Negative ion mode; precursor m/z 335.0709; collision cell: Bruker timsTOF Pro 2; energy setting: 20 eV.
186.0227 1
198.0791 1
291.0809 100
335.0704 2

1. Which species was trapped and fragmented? [M-H]-
2. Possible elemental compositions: C13H10F2N6O3 (-0.2 ppm), C15H16N2O5S (+0.5 ppm), C17H13N4O2P (+1.7 ppm), C9H21ClN2O7S (+7.1 ppm); 103 CHNOPSFCl formulas within 10 ppm
3. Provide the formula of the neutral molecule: C15H16N2O5S
4. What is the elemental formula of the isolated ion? C15H15N2O5S-
5. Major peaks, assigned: 291.0809 C14H15N2O3S-
6. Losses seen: CO2 (carbon dioxide) to 291.0809
7. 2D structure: CCOc1ccc(S(=O)(=O)Nc2cccc(CC(=O)O)c2)cn1
